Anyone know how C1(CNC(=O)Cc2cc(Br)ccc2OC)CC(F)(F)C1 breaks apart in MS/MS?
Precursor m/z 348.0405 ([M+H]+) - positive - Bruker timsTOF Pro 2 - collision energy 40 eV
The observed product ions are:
strong [> 30 %]: [168.9654 198.9759]
medium [5–30 %]: [92.0624 [C7H8+] 120.0579 122.0786 [C5H10F2N+] 170.9808 [C7H8Br+]]
weak [≤ 5 %]: [82.0655 [C5H8N+] 85.0452 [C5H6F+]]
CCS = 169.6
